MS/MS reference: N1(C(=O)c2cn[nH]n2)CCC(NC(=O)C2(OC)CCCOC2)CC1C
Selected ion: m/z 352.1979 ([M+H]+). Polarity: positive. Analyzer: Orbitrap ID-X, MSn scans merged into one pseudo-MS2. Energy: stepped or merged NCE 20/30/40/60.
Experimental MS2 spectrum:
strong (>30%): 96.081 [C6H10N+] 111.044 [C6H7O2+] 96.019 [C3H2N3O+] 83.049 [C5H7O+] 115.075 [C6H11O2+] 193.108 [C9H13N4O+] 125.046 [C4H5N4O+] 352.198 [C16H26N5O4+] 165.102 [C9H13N2O+] 236.114 [C10H14N5O2+] 81.070 [C6H9+]
medium (5-30%): 55.054 [C4H7+] 98.096 [C6H12N+] 45.033 [C2H5O+] 70.029 [C3H4NO+] 85.065 [C5H9O+]
